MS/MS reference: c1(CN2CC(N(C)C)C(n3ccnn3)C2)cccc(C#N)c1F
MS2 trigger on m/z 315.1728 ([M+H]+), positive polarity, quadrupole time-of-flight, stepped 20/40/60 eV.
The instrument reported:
strong (>30%): 134.0406 [C8H5FN+] 201.0829 [C12H10FN2+]
medium (5-30%): 81.0457 [C4H5N2+] 83.0611 [C4H7N2+] 84.0816 [C5H10N+] 96.0688 107.0299 [C7H4F+] 203.0987 [C12H12FN2+] 220.1255 [C12H15FN3+] 246.1410 [C14H17FN3+] 272.1440 [C15H17FN4+] 315.1731 [C16H20FN6+]
Collision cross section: 174.8
